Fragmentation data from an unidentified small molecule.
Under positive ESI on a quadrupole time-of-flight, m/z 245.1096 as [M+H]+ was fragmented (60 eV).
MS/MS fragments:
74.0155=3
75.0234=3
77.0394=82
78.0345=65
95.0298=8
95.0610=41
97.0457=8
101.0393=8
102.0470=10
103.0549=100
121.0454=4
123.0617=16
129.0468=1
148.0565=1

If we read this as [M+H]+, the neutral should be 245.1096 - 1.0073 = 244.1023 Da.
Elemental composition C14H13FN2O (+4.6 ppm, RDBE 9), picked from 14 formulas within 10 ppm.
So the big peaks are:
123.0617 C8H8F+, loss of C6H6N2O
121.0454 C8H6F+, loss of C6H8N2O
102.0470 C8H6+, loss of C6H8FN2O
97.0457 C6H6F+, loss of C8H8N2O
95.0298 C6H4F+, loss of C8H10N2O
75.0234 C6H3+, loss of C8H11FN2O
These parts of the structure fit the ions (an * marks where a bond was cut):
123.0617 *C(C)c1cccc(F)c1
121.0454 *C(C)c1cccc(F)c1
102.0470 *c1cccc(C(*)C)c1
97.0457 *c1cccc(F)c1
This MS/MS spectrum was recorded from CC(C(=O)Nc1ccccn1)c1cccc(F)c1, which has the formula C14H13FN2O.
